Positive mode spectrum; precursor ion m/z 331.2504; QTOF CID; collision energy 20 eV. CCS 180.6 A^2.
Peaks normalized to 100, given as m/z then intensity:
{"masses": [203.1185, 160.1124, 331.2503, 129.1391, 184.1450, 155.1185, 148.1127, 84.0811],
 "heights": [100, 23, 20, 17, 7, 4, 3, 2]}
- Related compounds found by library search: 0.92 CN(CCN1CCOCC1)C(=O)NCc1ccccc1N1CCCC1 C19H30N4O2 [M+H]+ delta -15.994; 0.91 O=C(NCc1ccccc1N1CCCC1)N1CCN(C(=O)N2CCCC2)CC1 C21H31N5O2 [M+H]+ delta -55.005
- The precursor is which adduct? [M+H]+
- exact_mass_neutral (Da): 330.2420
- Best-fit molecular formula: C19H30N4O
- Which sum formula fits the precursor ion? C19H31N4O+
- Annotate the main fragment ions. 203.1185 C12H15N2O+, 184.1450 C9H18N3O+, 160.1124 C11H14N+, 155.1185 C8H15N2O+, 129.1391 C7H17N2+
- What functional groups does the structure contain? tertiary amine; aniline nitrogen; urea; benzene ring; piperidine; pyrrolidine
- Structure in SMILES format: CN(C)C1CCCN(C(=O)NCc2ccccc2N2CCCC2)C1
